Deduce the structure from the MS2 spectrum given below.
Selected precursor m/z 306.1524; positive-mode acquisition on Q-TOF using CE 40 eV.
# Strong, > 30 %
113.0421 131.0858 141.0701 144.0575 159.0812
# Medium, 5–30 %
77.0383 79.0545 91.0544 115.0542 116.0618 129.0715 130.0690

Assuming [M+H]+, what neutral mass results? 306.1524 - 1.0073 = 305.1451 Da.
For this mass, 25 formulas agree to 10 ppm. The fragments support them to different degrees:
C17H23NO2S +0.6 ppm, 81%
C10H20FN7OS +5.6 ppm, 65%
C17H20FNO3 +7.9 ppm, 70%
C13H19N7S +9.4 ppm, 62%
No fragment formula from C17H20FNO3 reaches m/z 113.0421, yet C17H23NO2S explains it as C6H9S+.
C17H23NO2S explains the most fragment signal, so it is taken as the formula (+0.6 ppm, 7 rings plus double bonds).
MS2 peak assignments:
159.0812 C11H11O+, loss of C6H13NOS
144.0575 C10H8O+, loss of C7H16NOS
141.0701 C11H9+, loss of C6H15NO2S
131.0858 C10H11+, loss of C7H13NO2S
116.0618 C9H8+, loss of C8H16NO2S
115.0542 C9H7+, loss of C8H17NO2S
113.0421 C6H9S+, loss of C11H15NO2
91.0544 C7H7+, loss of C10H17NO2S; benzyl/tropylium
79.0545 C6H7+, loss of C11H17NO2S
Substructures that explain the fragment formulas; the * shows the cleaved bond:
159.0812 *C(=O)C1CC1c1ccccc1C
144.0575 *C(=O)C1CC1c1ccccc1*
131.0858 *C1CC1c1ccccc1C
116.0618 *c1ccccc1C1CC1*
Note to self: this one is c1ccc(C2CC2C(=O)NCC2(O)CCSCC2)c(C)c1, C17H23NO2S.
Note: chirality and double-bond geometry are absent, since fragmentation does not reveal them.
